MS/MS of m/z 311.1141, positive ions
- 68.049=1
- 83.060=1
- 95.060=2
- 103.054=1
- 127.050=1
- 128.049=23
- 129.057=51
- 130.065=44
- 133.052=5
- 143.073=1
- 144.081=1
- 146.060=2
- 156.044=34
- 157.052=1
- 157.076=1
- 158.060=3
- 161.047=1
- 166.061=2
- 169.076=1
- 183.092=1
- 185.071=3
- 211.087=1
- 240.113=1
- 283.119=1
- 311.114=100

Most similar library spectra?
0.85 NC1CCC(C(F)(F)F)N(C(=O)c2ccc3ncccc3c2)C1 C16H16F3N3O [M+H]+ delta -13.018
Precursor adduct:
[M+H]+
Determine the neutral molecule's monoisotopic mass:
310.1066
Possible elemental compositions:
C16H14N4O3 (+0.8 ppm), C12H19FO8 (+1.4 ppm), C9H20ClN6O2P (-1.8 ppm), C11H15ClN8O (+3.5 ppm); 22 CHNOPSFCl formulas within 5 ppm
Provide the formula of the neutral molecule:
C16H14N4O3
What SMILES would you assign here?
O=C1NC(=O)N2CCN(C(=O)c3ccnc4ccccc34)CC12
MS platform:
Orbitrap ID-X
Energy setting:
NCE 20/45/60 merged
